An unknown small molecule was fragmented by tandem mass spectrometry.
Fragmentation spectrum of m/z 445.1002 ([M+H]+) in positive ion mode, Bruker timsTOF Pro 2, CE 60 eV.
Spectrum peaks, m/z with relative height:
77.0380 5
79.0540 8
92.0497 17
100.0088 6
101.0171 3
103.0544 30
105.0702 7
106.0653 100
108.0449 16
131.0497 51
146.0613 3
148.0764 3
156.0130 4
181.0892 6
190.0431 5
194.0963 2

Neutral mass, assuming [M+H]+: 445.1002 - 1.0073 = 444.0929 Da.
Of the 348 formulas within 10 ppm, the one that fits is C20H20N4O4S2 (+0.7 ppm, RDBE 13).
Which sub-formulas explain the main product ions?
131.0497 C9H7O+, loss of C11H14N4O3S2
106.0653 C7H8N+, loss of C13H13N3O4S2
105.0702 C8H9+, loss of C12H12N4O4S2
103.0544 C8H7+, loss of C12H14N4O4S2
100.0088 C3H4N2S+, loss of C17H17N2O4S
92.0497 C6H6N+, loss of C14H15N3O4S2
79.0540 C6H7+, loss of C14H14N4O4S2
Substructures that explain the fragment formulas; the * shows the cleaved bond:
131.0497 *C(=O)CC(*)c1ccccc1
106.0653 *NC(*)c1ccccc1
105.0702 *CC(*)c1ccccc1
103.0544 *CC(*)c1ccccc1
Identified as CC(=O)NC(CC(=O)Nc1ccc(S(=O)(=O)Nc2nccs2)cc1)c1ccccc1 (molecular formula C20H20N4O4S2).
